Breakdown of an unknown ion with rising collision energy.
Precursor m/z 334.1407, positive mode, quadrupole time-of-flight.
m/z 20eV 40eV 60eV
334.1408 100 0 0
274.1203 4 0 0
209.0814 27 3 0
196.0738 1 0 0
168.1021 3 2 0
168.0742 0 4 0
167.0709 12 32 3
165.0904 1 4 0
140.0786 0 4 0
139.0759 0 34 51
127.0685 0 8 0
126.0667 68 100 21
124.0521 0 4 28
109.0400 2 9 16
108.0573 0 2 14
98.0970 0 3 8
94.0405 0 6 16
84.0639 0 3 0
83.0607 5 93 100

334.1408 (C16H20N3O5+) dominates at low energy and 83.0607 (C4H7N2+) at high energy.
Adduct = [M+H]+
Formula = C16H19N3O5
Smiles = c1(OC)cc(C(CC(=O)O)NC(=O)c2ccnn2C)ccc1OC
